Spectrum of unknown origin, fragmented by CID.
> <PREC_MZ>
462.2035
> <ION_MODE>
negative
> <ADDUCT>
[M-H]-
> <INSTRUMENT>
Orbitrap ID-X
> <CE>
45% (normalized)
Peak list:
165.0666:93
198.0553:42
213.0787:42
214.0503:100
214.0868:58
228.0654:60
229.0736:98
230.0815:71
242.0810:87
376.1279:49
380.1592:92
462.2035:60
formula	C26H29N3O5
smiles	CC1(C)C=Cc2c(ccc3c2[N+]([O-])=C2C3(O)CC34NC(=O)C5(CCCN5C3=O)CC4C2(C)C)O1
name	(-)-Notoamide U
